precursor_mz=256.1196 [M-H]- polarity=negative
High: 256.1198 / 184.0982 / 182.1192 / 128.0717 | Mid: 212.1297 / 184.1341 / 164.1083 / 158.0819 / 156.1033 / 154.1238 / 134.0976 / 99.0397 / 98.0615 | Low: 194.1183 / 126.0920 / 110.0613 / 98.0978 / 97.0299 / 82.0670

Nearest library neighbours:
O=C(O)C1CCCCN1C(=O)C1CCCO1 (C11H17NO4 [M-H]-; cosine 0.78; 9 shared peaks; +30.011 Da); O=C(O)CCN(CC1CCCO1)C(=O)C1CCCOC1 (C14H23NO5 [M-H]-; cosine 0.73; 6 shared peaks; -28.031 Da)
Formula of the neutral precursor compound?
C12H19NO5
What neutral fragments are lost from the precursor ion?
CO2 (carbon dioxide) to 212.1297
Best-matching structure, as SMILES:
O1CCCC1C(=O)N(CC(=O)O)C1CCOCC1
Instrument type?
Bruker timsTOF Pro 2
Energy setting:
20/40/60 eV combined
Collision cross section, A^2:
162.5
